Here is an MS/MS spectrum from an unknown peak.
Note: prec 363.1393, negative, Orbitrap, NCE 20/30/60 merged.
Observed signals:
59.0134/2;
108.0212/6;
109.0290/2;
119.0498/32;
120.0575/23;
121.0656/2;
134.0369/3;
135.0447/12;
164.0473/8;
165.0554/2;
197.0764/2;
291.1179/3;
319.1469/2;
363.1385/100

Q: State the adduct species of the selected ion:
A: [M-H]-
Q: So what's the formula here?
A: C23H21FO3
Q: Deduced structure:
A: Cc1ccc(-c2ccc(F)cc2COc2ccc(CCC(=O)O)cc2)cc1
